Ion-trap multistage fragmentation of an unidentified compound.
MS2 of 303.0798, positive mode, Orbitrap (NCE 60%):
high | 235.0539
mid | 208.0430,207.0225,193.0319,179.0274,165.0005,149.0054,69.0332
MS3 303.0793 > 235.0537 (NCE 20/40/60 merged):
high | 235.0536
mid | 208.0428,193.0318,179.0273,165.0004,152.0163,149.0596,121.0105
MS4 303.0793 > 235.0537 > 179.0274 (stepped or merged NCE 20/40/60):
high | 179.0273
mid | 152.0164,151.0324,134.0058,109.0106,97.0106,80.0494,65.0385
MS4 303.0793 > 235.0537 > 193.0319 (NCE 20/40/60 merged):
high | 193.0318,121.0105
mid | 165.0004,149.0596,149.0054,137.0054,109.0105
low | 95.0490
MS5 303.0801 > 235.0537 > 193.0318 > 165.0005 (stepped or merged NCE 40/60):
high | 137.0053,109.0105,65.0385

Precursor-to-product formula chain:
C15H15N2O3S+ -(C4H4O)-> C11H11N2O2S+ -(C3H4O)-> C8H7N2OS+
C15H15N2O3S+ -(C4H4O)-> C11H11N2O2S+ -(CH2N2)-> C10H9O2S+ -(C2H4)-> C8H5O2S+
Q: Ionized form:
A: [M+H]+
Q: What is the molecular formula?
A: C15H14N2O3S
Q: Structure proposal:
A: c1cc(-c2csc(NC(=O)C3CC3)n2)cc2c1OCCO2
Q: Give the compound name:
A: N-[4-(2,3-dihydro-1,4-benzodioxin-6-yl)-1,3-thiazol-2-yl]cyclopropanecarboxamide
